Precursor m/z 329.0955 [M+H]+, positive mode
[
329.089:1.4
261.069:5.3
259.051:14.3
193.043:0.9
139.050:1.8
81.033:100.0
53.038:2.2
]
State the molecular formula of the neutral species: C17H16N2O3S. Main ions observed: 261.069 C13H13N2O2S+; 81.033 C5H5O+. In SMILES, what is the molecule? o1cccc1CN(C(=O)C1CC1)c1nc2c(OC)cccc2s1. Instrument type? Orbitrap ID-X. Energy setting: NCE 30.
